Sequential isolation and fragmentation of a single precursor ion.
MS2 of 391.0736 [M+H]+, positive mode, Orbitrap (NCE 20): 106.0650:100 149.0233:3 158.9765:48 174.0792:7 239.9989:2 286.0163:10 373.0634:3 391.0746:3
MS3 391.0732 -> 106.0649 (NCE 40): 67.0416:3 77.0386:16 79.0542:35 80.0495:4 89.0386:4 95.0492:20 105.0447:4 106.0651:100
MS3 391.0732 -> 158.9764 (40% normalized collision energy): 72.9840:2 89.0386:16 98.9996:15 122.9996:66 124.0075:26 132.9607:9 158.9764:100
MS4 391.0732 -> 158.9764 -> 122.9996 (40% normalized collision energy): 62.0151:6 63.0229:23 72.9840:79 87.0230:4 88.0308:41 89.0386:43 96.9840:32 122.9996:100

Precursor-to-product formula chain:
C18H17Cl2N4O2+ -(C11H9Cl2N3O2)-> C7H8N+
C18H17Cl2N4O2+ -(C11H12N4O2)-> C7H5Cl2+ -(ClH)-> C7H4Cl+
Question: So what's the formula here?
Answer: C18H16Cl2N4O2
Question: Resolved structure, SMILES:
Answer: Cc1c(C(=O)Nc2ccc(CO)cc2)nnn1Cc1ccc(Cl)c(Cl)c1
Question: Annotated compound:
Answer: SCD inhibitor 1
